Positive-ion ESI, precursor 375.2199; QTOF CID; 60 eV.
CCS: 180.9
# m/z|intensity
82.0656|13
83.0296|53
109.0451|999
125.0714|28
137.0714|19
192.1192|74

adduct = [M+H]+
fragments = 192.1192 C12H15FN+, 109.0451 C7H6F+
formula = C20H27FN4O2
groups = amide; tertiary amine; urea; benzene ring; piperidine; aryl fluoride
smiles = CC(=O)N1CCC2C(C1)NC(=O)N2C1CCN(Cc2cccc(F)c2)CC1
